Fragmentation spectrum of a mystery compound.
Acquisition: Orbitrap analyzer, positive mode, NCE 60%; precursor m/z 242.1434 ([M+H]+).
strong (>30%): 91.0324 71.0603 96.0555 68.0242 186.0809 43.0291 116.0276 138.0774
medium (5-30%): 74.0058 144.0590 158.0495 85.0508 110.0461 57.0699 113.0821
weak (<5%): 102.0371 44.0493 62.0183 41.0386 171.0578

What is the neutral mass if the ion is [M+H]+? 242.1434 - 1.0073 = 241.1361 Da.
Entry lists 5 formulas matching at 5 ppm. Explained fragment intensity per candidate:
C10H19N5S 0.0 ppm, 100%
C9H21ClFN3O +1.7 ppm, 2%
C8H21FN3O2P +2.4 ppm, 24%
C7H17F2N5O2 +4.5 ppm, 24%
C7H20FN5OS -4.7 ppm, 43%
Final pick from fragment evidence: C10H19N5S, at 0.0 ppm, RDBE 4.
Proposed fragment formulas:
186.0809 C6H12N5S+, loss of butene (C4H8)
158.0495 C4H8N5S+, loss of C6H12
138.0774 C5H8N5+, loss of C5H12S
57.0699 C4H9+, loss of C6H11N5S; butyl cation
Matched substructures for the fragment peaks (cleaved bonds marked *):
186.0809 *Nc1nc(NCC)nc(SC)n1
158.0495 *Nc1nc(N*)nc(SC)n1
138.0774 *Nc1nc(*)nc(NCC)n1
57.0699 *C(C)(C)C
This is Terbutryn (C10H19N5S): CCNc1nc(NC(C)(C)C)nc(SC)n1
